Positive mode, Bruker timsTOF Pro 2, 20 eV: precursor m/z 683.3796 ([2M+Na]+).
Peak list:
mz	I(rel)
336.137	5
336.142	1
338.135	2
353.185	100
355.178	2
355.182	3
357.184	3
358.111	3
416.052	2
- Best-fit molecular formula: C19H26N2O3
- Report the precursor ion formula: C38H52N4NaO6+
